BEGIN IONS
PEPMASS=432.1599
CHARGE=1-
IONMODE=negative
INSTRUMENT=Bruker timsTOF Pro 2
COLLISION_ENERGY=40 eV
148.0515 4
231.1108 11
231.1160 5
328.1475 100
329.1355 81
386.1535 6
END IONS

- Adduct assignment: [M+HCOO]-
- Candidate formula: C20H25N3O3S
- What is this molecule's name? 4-(carbamoylmethoxy)-N-({1-[(thiophen-2-yl)methyl]piperidin-4-yl}methyl)benzamide
- Structure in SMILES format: O=C(N)COc1ccc(C(=O)NCC2CCN(Cc3cccs3)CC2)cc1
